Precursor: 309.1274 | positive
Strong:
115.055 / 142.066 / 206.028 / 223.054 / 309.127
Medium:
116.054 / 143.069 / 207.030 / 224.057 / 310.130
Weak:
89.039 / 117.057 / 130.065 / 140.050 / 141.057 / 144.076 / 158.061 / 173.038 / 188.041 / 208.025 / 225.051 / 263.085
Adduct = [M+H]+
Formula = C15H20N2O3S
Fragments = 223.054 C10H11N2O2S+, 206.028 C10H8NO2S+, 142.066 C10H8N+, 140.050 C10H6N+
Smiles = CCC(CCO)NS(=O)(=O)c1cccc2ccc(C)nc12
Instrument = Bruker timsTOF Pro 2
Collision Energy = 20/40/60 eV combined
Ccs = 166.9
